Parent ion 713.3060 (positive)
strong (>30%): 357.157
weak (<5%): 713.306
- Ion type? [2M+H]+
- Give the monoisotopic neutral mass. 356.1485
- what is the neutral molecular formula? C18H20N4O4
- Compute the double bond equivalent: 11
- Which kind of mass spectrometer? Bruker timsTOF Pro 2
- Energy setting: 20 eV
- Collision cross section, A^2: 250.9
